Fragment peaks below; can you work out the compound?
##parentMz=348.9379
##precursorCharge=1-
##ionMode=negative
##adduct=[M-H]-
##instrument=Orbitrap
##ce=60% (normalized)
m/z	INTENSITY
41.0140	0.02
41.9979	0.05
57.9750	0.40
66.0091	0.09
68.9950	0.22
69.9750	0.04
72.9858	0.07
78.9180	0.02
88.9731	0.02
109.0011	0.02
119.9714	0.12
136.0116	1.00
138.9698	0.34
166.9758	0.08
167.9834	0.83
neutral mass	349.9449
precursor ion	C10H5BrF3N4S-
formula	C10H6BrF3N4S
rdbe	8
groups	thioether; benzene ring; trifluoromethyl; aryl bromide
smiles	c1cc(Br)ccc1C1Nn2c(nnc2C(F)(F)F)S1
